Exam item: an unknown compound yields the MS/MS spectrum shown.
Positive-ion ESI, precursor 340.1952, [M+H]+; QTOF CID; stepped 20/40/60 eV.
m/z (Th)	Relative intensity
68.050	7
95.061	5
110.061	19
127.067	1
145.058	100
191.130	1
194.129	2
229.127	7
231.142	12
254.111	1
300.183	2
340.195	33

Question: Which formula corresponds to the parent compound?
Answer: C16H23F2N5O
Question: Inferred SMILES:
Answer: Cc1noc(C)c1CN1CCN(Cc2cn(C)nc2C(F)F)CC1
Question: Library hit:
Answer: 1-{[3-(difluoromethyl)-1-methyl-1H-pyrazol-4-yl]methyl}-4-[(3,5-dimethyl-1,2-oxazol-4-yl)methyl]piperazine
